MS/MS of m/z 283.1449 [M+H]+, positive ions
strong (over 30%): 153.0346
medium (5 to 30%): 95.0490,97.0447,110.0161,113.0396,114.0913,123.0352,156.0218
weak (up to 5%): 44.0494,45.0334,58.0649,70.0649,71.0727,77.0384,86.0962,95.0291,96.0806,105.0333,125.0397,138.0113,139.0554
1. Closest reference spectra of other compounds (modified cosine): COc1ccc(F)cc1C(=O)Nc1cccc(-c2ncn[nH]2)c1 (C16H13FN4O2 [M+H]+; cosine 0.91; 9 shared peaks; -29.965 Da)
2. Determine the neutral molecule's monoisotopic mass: 282.1380
3. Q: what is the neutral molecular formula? C14H19FN2O3
4. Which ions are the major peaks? 153.0346 C8H6FO2+, 114.0913 C6H12NO+, 113.0396 C6H6FO+, 110.0161 C6H3FO+, 97.0447 C6H6F+, 95.0490 C6H7O+, 86.0962 C5H12N+, 70.0649 C4H8N+
5. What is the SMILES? COc1ccc(F)cc1C(=O)NCC1CN(C)CCO1
6. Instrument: Orbitrap ID-X
7. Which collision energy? 60% (normalized)
